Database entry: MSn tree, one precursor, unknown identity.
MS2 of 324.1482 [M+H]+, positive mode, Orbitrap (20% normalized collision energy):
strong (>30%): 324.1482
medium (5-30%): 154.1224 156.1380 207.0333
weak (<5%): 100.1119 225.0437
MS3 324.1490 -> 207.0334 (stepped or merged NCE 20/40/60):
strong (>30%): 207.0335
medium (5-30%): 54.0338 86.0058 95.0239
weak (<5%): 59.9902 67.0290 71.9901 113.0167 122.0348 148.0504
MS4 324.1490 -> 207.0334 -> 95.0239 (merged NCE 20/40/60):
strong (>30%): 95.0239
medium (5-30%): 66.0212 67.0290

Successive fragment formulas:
C14H22N5O2S+ -(C6H15NO)-> C8H7N4OS+
Formula: C14H21N5O2S. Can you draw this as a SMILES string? CC(C)CN1CCOC(CNc2nnc(-c3ccon3)s2)C1.
